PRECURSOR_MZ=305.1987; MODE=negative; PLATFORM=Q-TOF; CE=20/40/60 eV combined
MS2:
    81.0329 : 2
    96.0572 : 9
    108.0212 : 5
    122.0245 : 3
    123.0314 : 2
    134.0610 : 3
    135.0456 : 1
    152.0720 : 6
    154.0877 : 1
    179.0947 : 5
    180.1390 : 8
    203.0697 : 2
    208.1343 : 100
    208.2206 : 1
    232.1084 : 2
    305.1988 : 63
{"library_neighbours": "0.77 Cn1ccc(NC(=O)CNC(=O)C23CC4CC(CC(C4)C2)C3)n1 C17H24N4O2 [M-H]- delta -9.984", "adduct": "[M-H]-", "candidate_formulas": "C9H26N10S (-0.9 ppm), C16H26N4O2 (+1.3 ppm), C13H27FN4O3 (-2.4 ppm), C11H27ClN8 (+4.1 ppm), C15H30O6 (+5.7 ppm); 11 CHNOPSFCl formulas within 10 ppm", "formula": "C16H26N4O2", "smiles": "C(C(=O)NC(C)(C)C)C1(C(=O)Nc2cnn(C)c2)CCCC1", "name": "1-[(tert-butylcarbamoyl)methyl]-N-(1-methyl-1H-pyrazol-4-yl)cyclopentane-1-carboxamide"}
